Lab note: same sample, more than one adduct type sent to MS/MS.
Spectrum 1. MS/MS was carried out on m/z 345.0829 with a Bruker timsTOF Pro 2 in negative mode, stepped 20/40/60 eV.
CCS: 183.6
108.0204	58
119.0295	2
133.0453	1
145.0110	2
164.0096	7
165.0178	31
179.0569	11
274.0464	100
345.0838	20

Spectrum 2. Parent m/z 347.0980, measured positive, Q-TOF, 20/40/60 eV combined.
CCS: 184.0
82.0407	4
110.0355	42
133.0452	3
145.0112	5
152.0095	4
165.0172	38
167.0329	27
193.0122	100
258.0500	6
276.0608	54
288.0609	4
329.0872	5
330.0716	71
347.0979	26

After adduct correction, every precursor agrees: 346.0902 from 345.0829 as [M-H]-; 346.0907 from 347.0980 as [M+H]+.
1. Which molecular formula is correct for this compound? C16H15FN4O2S
2. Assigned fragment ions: from the [M+H]+ precursor, 330.0716 C16H13FN3O2S+, 276.0608 C13H11FN3OS+, 193.0122 C10H6FOS+, 167.0329 C9H8FS+, 165.0172 C9H6FS+
3. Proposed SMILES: Cc1c(C(=O)Nc2ccn(CCC(N)=O)n2)sc2cc(F)ccc12
